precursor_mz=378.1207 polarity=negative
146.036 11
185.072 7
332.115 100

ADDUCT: [M+HCOO]-
NEUTRAL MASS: 333.1226
FORMULA: C18H15N5O2
SMILES: O=C(NCCn1nnc2ccccc2c1=O)c1c[nH]c2ccccc12
INSTRUMENT: Orbitrap ID-X
COLLISION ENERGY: NCE 15%
